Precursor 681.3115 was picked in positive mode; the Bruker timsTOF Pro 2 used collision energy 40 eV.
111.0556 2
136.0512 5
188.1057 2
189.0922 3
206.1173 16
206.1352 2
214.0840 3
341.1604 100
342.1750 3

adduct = [2M+H]+
formula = C18H20N4O3
fragments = 341.1604 C18H21N4O3+; 206.1173 C12H16NO2+; 136.0512 C6H6N3O+
smiles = Cc1nnccc1NC(=O)N1CCC(c2ccccc2C(=O)O)CC1
